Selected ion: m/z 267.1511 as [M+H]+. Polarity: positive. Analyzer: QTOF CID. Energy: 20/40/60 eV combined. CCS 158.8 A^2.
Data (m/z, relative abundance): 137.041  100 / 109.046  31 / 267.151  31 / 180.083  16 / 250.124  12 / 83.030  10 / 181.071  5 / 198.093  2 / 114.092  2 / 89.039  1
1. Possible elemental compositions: C15H23O2P (+1.0 ppm), C14H19FN2O2 (+2.9 ppm), C14H22N2OS (-5.5 ppm); 13 CHNOPSFCl formulas within 10 ppm
2. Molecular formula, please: C14H19FN2O2
3. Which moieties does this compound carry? amide; primary amine; benzene ring; morpholine; aryl fluoride
4. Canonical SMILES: C(C)(N)C1CN(C(=O)c2ccc(C)cc2F)CCO1
5. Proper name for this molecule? 1-[4-(2-fluoro-4-methylbenzoyl)morpholin-2-yl]ethan-1-amine
